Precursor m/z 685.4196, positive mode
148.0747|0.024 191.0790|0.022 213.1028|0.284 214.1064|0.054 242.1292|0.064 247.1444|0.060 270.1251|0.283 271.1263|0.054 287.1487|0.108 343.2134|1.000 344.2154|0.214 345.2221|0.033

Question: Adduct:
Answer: [2M+H]+
Question: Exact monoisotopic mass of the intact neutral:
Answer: 342.2056
Question: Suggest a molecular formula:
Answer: C19H26N4O2
Question: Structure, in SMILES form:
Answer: Cc1cc(C)n(Cc2ccc(C(=O)NCC(=O)NC(C)(C)C)cc2)n1
Question: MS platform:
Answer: Bruker timsTOF Pro 2
Question: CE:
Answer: stepped 20/40/60 eV
Question: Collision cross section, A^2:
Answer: 268.0
